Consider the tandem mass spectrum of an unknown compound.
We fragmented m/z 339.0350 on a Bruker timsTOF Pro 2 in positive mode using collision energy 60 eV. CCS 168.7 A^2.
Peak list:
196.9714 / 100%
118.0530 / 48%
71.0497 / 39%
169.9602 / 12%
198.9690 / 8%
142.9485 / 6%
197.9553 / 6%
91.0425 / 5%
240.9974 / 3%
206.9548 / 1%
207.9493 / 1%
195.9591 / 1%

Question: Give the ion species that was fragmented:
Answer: [M+H]+
Question: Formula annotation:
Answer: C14H15BrN2O3
Question: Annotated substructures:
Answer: amide; benzene ring; aryl bromide
Question: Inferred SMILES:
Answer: O=C(Nc1cc(Br)ccc1C1=NCCO1)C1CCCO1
